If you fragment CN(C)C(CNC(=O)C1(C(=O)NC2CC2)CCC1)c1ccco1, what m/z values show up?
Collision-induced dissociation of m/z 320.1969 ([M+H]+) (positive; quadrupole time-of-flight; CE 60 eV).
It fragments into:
82.0656; 999 "C5H8N+" / 110.0604; 904 "C6H8NO+" / 110.0252; 758 / 80.0502; 708 "C5H6N+" / 81.0339; 533 "C5H5O+" / 157.0529; 510 / 138.0554; 461 "C7H8NO2+" / 91.0545; 418
